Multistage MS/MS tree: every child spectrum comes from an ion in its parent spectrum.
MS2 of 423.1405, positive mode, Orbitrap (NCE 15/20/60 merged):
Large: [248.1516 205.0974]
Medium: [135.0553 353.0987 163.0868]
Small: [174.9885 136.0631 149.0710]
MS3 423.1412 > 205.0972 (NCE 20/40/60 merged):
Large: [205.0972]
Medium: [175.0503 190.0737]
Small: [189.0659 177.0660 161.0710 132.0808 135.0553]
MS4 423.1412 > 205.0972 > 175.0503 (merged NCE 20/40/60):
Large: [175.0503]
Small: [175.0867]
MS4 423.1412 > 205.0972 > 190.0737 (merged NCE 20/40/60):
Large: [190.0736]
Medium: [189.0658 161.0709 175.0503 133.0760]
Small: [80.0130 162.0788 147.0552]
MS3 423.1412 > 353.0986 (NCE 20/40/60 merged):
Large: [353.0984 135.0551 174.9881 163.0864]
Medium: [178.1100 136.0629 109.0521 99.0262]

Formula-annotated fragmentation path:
C20H27N2O4S2+ -(C9H14O2S2)-> C11H13N2O2+ -(C2H6)-> C9H7N2O2+
C20H27N2O4S2+ -(C9H14O2S2)-> C11H13N2O2+ -(CH3)-> C10H10N2O2+
C20H27N2O4S2+ -(C4H6O)-> C16H21N2O3S2+
What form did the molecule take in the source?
[M+H]+
Identify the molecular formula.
C20H26N2O4S2
SMILES:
c1cc(CC)sc1S(=O)(=O)Nc1ccc2c(c1)N(CCC)C(=O)C(C)(C)CO2
